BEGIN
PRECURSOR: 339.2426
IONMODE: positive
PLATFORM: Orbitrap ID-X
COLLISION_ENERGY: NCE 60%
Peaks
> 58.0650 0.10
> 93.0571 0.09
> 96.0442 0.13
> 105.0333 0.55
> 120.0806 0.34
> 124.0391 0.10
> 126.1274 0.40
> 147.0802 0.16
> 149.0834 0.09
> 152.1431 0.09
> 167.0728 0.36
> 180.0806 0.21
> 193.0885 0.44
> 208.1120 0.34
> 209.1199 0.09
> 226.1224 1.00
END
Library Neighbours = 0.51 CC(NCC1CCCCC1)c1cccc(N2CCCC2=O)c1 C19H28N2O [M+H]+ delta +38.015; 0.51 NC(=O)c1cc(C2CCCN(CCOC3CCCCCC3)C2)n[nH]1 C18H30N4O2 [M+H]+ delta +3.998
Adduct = [M+H]+
Neutral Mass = 338.2358
Formula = C22H30N2O
Precursor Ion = C22H31N2O+
Fragments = 226.1224 C15H16NO+, 193.0885 C14H11N+, 105.0333 C7H5O+
Class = Benzene and substituted derivatives / Phenylbutylamines
Smiles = CC1CCCC(C)N1CCCC(O)(c1ccccc1)c1ccccn1
Name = Pirmenol
